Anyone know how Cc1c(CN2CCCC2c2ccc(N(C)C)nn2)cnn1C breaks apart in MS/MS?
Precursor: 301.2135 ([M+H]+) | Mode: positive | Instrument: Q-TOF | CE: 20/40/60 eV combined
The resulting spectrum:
301.214 4
205.146 12
193.146 6
191.130 5
176.119 3
109.076 100
